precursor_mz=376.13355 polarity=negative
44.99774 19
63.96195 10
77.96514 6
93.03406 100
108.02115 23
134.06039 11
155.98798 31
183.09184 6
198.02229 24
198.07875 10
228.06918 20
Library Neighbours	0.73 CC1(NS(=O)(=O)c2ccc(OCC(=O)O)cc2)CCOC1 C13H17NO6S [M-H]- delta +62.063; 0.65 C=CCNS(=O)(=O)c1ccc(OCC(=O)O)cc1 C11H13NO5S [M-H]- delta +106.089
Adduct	[M-H]-
Candidate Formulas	C18H23N3O4S (-0.3 ppm), C16H25F2N3OS2 (+0.3 ppm), C20H24ClNO4 (+3.8 ppm), C14H30F2NO2PS2 (-4.1 ppm), C19H24NO5P (+4.3 ppm); 53 CHNOPSFCl formulas within 5 ppm
Formula	C18H23N3O4S
Fragments	228.06918 C10H14NO3S-, 198.02229 C8H8NO3S-, 93.03406 C6H5O-
Rdbe	9
Groups	amide, sulfonamide, benzene ring, pyridine
Smiles	CCC(C)NS(=O)(=O)c1ccc(OCC(=O)NCc2ccncc2)cc1
Instrument	Orbitrap ID-X
Collision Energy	60% (normalized)
